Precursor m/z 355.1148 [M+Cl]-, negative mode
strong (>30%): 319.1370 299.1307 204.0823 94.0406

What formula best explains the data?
C16H18F2N4O
Assign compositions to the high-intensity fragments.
319.1370 C16H17F2N4O-; 299.1307 C16H16FN4O-; 94.0406 C4H4N3-
So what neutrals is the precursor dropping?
ClH (hydrogen chloride) to 319.1370
Give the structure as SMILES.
CC(NC(=O)C1(c2ccc(F)cc2F)CCCC1)c1ncn[nH]1
MS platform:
Orbitrap ID-X
Energy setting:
NCE 20
